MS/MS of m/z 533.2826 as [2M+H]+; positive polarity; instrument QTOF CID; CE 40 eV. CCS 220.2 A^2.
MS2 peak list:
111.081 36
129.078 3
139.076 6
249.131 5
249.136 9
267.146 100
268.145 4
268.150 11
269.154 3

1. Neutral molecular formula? C12H18N4O3
2. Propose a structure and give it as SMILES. CC1(C(=O)NCCc2n[nH]c(=O)[nH]2)CC2CCC1O2
